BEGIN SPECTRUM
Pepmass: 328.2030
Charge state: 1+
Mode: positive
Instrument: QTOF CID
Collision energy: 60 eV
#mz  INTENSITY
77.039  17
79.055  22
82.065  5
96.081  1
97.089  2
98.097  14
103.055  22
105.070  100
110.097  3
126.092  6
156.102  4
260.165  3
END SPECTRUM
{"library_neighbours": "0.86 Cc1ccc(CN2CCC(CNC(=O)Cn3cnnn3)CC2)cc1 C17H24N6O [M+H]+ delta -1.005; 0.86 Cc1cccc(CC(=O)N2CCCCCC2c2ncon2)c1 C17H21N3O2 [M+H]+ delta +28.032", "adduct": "[M+H]+", "formula": "C19H25N3O2", "fragments": "156.102 C8H14NO2+; 126.092 C7H12NO+; 105.070 C8H9+; 103.055 C8H7+; 98.097 C6H12N+; 82.065 C5H8N+; 79.055 C6H7+; 77.039 C6H5+", "groups": "amide; benzene ring; piperidine; pyrazole", "smiles": "O=C(COCCc1ccccc1)N1CCCCC1Cn1cccn1"}
